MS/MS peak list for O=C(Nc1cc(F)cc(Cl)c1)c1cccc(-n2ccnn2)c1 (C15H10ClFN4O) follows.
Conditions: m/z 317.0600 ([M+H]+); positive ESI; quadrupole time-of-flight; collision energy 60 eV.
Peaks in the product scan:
strong (>30%): 75.024 76.031 89.039 116.050 117.049 145.064
medium (5-30%): 116.991 128.991 133.046 144.056 185.064 188.051
